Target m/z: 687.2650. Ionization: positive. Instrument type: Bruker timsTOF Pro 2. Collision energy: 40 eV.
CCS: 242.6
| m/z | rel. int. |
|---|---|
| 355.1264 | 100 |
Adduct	[2M+Na]+
Neutral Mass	332.1372
Formula	C17H20N2O5
Fragments	355.1264 C17H20N2NaO5+
